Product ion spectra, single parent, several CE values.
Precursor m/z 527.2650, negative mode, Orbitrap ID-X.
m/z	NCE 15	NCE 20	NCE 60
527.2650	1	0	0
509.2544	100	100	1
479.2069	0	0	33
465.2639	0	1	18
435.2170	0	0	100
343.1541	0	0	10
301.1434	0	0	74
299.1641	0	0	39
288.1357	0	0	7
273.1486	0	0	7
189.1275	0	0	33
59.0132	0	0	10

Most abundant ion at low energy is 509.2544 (C30H37O7-); at high energy it is 435.2170 (C27H31O5-).
- Selected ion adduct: [M-H]-
- What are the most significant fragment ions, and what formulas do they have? 509.2544 C30H37O7-; 479.2069 C28H31O7-; 465.2639 C29H37O5-; 435.2170 C27H31O5-; 343.1541 C20H23O5-; 301.1434 C18H21O4-; 299.1641 C19H23O3-; 189.1275 C13H17O-
- Deduce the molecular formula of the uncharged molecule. C30H40O8
- Class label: Lipids and lipid-like molecules / Steroids and steroid derivatives
- Putative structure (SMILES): CC(CC(=O)CC(C)C1CC(=O)C2(C)C3=C(C(=O)C(O)C12C)C1(C)CCC(=O)C(C)(C)C1CC3=O)C(=O)O
- What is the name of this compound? Deacetyl ganoderic acid F
